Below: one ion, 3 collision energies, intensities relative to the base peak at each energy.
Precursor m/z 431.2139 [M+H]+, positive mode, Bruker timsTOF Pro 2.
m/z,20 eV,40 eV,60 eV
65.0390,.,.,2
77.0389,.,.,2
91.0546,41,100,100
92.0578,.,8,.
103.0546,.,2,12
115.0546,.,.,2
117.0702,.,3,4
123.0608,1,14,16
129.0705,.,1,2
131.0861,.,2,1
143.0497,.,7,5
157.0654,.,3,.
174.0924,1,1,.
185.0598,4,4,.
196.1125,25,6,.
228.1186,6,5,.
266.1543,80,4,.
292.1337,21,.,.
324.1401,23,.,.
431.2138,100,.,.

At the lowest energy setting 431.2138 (C27H28FN2O2+) is the base peak; at the highest, 91.0546 (C7H7+) is.
FRAGMENTS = 324.1401 C20H19FNO2+; 292.1337 C19H18NO2+; 266.1543 C18H20NO+; 196.1125 C14H14N+; 123.0608 C8H8F+; 103.0546 C8H7+; 91.0546 C7H7+
FORMULA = C27H27FN2O2
SMILES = C1(=O)CCC(C(=O)NCCc2ccc(F)cc2)C(c2ccccc2)N1Cc1ccccc1
